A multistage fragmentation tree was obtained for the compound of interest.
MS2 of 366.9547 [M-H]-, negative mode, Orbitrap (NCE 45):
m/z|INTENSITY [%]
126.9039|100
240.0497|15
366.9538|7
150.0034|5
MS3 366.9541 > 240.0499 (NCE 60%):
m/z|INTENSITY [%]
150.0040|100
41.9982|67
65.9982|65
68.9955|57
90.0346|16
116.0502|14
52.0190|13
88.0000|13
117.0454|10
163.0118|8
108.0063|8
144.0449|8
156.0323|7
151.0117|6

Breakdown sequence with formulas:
C11H7F3IN2O- -(I)-> C11H7F3N2O-
- From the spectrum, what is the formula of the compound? C11H8F3IN2O
- Write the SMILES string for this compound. Cc1cc(I)ccc1-n1[nH]c(C(F)(F)F)cc1=O
